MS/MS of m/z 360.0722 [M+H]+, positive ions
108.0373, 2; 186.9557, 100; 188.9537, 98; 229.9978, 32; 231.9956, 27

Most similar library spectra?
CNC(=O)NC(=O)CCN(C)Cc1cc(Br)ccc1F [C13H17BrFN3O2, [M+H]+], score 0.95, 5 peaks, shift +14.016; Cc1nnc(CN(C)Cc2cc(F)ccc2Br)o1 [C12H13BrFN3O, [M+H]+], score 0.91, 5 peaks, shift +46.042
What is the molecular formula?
C14H19BrFN3O2
What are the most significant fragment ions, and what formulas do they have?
229.9978 C9H10BrFN+, 186.9557 C7H5BrF+
Output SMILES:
CC(=O)NCCNC(=O)CN(C)Cc1cc(Br)ccc1F
Instrument:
Bruker timsTOF Pro 2
Energy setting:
40 eV
Collision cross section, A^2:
172.8
